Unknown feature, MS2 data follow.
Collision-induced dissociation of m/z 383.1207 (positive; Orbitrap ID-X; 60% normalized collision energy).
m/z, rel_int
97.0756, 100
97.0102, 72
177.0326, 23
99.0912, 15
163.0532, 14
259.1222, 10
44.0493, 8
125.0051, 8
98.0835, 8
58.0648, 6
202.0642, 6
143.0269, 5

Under [M+H]+, neutral M equals 383.1207 - 1.0073 = 382.1134 Da.
78 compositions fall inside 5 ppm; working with C16H22N4O3S2 (+0.2 ppm; RDBE 8).
Going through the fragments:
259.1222 C10H19N4O2S+, loss of C6H4OS
163.0532 C5H11N2O2S+, loss of C11H12N2OS
125.0051 C6H5OS+, loss of C10H18N4O2S
99.0912 C5H11N2+, loss of C11H12N2O3S2
97.0756 C5H9N2+, loss of C11H14N2O3S2
97.0102 C5H5S+, loss of C11H18N4O3S
44.0493 C2H6N+, loss of C14H17N3O3S2
Correct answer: c1c(S(=O)(=O)N2CCCN(C(=O)Cc3cccs3)CC2)nc(C)n1C with formula C16H22N4O3S2
